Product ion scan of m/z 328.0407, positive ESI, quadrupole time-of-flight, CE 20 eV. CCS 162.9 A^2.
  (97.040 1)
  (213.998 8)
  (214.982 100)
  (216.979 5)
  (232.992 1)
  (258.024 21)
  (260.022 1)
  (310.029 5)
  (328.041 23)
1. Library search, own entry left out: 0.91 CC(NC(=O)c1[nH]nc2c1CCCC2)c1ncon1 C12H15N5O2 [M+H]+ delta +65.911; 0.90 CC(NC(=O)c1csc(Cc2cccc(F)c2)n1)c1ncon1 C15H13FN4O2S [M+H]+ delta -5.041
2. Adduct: [M+H]+
3. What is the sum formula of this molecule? C11H14BrN5O2
4. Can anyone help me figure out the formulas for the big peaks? 310.029 C11H13BrN5O+, 258.024 C9H13BrN3O+, 214.982 C7H8BrN2O+, 213.998 C7H9BrN3+
5. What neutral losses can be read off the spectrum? H2O (water) to 310.029
6. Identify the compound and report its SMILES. CC(C)c1n[nH]c(C(=O)NC(C)c2ncon2)c1Br
7. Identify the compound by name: 4-bromo-N-[1-(1,2,4-oxadiazol-3-yl)ethyl]-3-(propan-2-yl)-1H-pyrazole-5-carboxamide
